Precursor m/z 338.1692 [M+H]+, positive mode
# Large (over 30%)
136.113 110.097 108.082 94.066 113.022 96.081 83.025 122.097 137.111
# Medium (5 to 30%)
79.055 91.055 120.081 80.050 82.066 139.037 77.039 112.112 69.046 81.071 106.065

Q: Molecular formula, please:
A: C14H22F3N3O3
Q: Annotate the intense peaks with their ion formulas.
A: 139.037 C5H6F3O+; 113.022 C3H4F3O+; 110.097 C7H12N+; 96.081 C6H10N+; 82.066 C5H8N+
Q: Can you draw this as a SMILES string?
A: Cc1noc(C2(C)CCN(CC(O)COCC(F)(F)F)CC2)n1
Q: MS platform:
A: Bruker timsTOF Pro 2
Q: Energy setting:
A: 60 eV
Q: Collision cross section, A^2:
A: 174.2
